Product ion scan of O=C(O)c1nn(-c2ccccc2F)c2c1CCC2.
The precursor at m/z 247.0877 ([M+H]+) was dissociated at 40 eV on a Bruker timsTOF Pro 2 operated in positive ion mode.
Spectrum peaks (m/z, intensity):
STRONG (30-100%) at m/z 135.048	229.078 [C13H10FN2O+].
MEDIUM (5-30%) at m/z 95.030 [C6H4F+]	122.041	173.052 [C10H6FN2+]	185.064 [C12H8FN+]	201.083 [C12H10FN2+]	227.063.
Ion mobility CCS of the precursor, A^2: 150.7
